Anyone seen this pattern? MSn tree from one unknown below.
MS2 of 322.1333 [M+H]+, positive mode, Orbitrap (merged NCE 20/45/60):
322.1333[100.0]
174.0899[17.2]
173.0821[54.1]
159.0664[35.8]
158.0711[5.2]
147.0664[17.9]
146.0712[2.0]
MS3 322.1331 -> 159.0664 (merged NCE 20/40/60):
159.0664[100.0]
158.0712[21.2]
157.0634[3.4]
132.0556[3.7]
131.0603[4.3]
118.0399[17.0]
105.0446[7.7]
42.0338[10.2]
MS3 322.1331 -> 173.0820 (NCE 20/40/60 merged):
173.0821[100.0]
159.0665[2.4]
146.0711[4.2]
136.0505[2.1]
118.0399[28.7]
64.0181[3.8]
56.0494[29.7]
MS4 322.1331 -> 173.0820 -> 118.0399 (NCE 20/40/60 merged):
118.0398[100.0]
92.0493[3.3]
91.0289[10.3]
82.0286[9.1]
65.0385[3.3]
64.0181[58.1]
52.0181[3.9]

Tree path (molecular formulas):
C14H20N5O2S+ -(C6H13NO2S)-> C8H7N4+
C14H20N5O2S+ -(C5H11NO2S)-> C9H9N4+ -(C3H5N)-> C6H4N3+
Formula: C14H19N5O2S. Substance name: N-methyl-N-[(1-{7H-pyrrolo[2,3-d]pyrimidin-4-yl}azetidin-3-yl)methyl]cyclopropanesulfonamide. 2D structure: CN(CC1CN(c2ncnc3[nH]ccc23)C1)S(=O)(=O)C1CC1.
